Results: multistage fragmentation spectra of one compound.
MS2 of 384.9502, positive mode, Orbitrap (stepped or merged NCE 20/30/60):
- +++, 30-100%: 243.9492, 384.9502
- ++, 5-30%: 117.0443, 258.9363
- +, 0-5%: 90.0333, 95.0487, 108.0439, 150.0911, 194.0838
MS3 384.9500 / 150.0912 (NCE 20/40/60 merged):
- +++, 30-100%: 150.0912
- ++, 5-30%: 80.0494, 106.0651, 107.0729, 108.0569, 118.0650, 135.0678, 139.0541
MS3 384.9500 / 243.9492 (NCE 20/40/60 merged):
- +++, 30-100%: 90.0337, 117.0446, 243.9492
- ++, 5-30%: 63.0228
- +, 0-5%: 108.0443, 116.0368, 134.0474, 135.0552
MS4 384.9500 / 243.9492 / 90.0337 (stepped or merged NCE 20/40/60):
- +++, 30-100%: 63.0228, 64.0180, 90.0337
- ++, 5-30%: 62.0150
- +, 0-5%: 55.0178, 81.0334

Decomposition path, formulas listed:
C13H10IN2O2S+, minus C6H5O2S gives C7H5IN2+
- Identify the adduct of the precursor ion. [M+H]+
- Deduce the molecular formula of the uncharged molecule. C13H9IN2O2S
- Molecular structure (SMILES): O=S(=O)(c1ccccc1)n1c(I)cc2cccnc21
